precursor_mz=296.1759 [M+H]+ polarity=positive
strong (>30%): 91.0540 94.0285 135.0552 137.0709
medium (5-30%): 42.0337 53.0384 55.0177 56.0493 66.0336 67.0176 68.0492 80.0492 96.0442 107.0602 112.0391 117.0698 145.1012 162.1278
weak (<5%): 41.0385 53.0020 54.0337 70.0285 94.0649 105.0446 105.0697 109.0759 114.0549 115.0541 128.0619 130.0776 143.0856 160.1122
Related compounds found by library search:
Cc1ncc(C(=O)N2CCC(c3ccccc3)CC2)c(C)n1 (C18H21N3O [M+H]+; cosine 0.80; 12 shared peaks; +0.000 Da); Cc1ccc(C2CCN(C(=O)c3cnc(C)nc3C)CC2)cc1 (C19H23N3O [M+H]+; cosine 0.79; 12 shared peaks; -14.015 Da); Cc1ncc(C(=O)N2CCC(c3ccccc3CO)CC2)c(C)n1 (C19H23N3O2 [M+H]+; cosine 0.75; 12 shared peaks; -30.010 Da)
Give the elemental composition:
C18H21N3O
What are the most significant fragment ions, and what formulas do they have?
137.0709 C7H9N2O+, 135.0552 C7H7N2O+, 107.0602 C6H7N2+, 94.0285 C5H4NO+, 91.0540 C7H7+
Assign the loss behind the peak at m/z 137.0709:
C11H13N
Diagnostic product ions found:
91.0540 = benzyl/tropylium
What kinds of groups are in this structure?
amide; benzene ring; pyrrolidine; pyrimidine
Suggested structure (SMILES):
C1CN(C(=O)c2cnc(C)nc2C)CC1Cc1ccccc1
Which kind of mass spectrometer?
Orbitrap ID-X
Energy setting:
60% (normalized)
